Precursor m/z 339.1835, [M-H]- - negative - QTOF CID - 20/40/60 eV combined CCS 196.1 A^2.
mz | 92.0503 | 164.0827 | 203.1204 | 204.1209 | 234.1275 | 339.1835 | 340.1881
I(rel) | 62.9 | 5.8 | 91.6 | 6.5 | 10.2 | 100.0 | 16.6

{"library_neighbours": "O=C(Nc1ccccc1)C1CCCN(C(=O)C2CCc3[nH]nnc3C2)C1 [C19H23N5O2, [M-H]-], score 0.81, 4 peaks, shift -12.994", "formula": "C19H24N4O2", "groups": "amide; benzene ring; piperidine; pyrazole", "smiles": "CCCc1[nH]ncc1C(=O)N1CCCC(C(=O)Nc2ccccc2)C1"}
